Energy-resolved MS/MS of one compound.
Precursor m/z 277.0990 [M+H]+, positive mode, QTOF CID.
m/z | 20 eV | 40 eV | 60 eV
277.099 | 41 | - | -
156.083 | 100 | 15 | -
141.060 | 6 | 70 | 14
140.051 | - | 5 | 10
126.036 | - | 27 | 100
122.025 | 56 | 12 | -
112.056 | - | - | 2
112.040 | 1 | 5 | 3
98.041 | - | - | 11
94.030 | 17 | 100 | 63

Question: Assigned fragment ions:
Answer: 156.083 C8H11FNO+; 141.060 C7H8FNO+; 140.051 C7H7FNO+
Question: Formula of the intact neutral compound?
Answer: C14H13FN2O3
Question: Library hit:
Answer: N-(3-fluoro-4-methoxyphenyl)-3-hydroxy-N-methylpyridine-2-carboxamide
Question: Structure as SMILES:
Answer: COc1ccc(N(C)C(=O)c2ncccc2O)cc1F
